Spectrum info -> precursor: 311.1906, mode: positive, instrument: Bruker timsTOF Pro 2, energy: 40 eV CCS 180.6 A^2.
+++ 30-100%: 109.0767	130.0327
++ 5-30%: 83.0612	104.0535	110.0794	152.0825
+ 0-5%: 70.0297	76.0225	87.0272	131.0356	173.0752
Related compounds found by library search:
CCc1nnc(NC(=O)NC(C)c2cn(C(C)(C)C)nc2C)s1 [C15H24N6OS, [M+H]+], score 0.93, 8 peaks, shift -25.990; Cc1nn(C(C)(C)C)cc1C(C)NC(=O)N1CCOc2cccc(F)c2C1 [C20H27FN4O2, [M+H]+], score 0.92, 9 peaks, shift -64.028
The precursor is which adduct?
[M+H]+
Which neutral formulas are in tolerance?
C12H27FN4O2S (-1.8 ppm), C15H26N4OS (+1.9 ppm), C10H21F3N8 (-2.6 ppm), C12H30N4OS2 (-9.0 ppm), C15H23FN4O2 (+9.1 ppm); 20 CHNOPSFCl formulas within 10 ppm
Assigned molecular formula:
C15H26N4OS
Which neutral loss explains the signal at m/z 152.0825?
C8H17NS
Identity:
N-[1-(1-tert-butyl-3-methyl-1H-pyrazol-4-yl)ethyl]thiomorpholine-4-carboxamide
Inferred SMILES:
Cc1nn(C(C)(C)C)cc1C(C)NC(=O)N1CCSCC1
